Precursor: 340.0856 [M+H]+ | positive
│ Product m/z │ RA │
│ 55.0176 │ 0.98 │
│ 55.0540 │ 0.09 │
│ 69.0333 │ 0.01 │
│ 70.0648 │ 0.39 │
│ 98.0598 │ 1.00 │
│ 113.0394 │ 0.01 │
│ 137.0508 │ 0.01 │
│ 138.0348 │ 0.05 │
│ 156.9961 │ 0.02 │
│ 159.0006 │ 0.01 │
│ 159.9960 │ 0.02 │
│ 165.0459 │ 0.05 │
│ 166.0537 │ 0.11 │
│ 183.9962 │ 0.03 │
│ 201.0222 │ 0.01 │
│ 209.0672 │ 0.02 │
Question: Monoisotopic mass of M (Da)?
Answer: 339.0786
Question: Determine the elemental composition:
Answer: C15H15ClFN3O3
Question: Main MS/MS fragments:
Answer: 165.0459 C8H6FN2O+; 98.0598 C5H8NO+; 70.0648 C4H8N+; 55.0540 C4H7+; 55.0176 C3H3O+
Question: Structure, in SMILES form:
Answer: O=C1CCCC(Cc2nc(COc3ccc(Cl)c(F)c3)no2)N1
Question: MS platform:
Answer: Orbitrap ID-X
Question: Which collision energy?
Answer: NCE 60%
